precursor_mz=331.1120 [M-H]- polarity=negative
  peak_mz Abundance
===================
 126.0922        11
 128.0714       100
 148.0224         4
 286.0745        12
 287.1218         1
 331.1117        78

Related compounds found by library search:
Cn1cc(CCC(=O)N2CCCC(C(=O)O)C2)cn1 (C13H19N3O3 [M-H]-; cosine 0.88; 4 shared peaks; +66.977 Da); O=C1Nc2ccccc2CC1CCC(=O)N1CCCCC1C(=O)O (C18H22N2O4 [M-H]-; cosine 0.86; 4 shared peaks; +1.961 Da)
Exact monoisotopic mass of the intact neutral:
332.1195
Neutral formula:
C17H20N2O3S
What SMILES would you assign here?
O=C(O)C1CCCCN1C(=O)CCCc1nc2ccccc2s1
MS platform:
Bruker timsTOF Pro 2
Which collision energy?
20 eV
CCS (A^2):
251.2
